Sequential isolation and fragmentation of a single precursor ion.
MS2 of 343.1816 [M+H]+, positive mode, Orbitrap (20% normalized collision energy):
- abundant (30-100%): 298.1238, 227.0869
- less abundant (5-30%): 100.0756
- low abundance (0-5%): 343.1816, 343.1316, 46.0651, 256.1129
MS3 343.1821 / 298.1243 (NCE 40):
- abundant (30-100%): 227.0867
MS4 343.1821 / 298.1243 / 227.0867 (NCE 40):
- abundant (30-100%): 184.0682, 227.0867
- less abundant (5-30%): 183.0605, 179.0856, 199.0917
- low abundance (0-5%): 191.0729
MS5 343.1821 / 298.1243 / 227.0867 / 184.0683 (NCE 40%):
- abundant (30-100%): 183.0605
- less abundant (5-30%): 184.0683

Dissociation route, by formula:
C20H24FN2O2+, minus C2H7N gives C18H17FNO2+, minus C3H5NO gives C15H12FO+, minus C2H3O gives C13H9F+
FORMULA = C20H23FN2O2
SMILES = Cc1ccc(-c2ccc(C(=O)NCCC(=O)N(C)C)c(F)c2)cc1C
